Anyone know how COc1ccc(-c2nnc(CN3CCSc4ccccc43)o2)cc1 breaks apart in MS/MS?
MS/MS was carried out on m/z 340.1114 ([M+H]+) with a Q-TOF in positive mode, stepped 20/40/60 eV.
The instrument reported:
#	Ion m/z	I	ion
1	109.011	86	C6H5S+
2	135.045	231
3	136.022	678	C7H6NS+
4	151.045	94	C8H9NS+
5	164.054	1000	C9H10NS+
6	166.051	54
7	189.067	132	C10H9N2O2+
8	340.112	170	C18H18N3O2S+
CCS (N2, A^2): 181.4
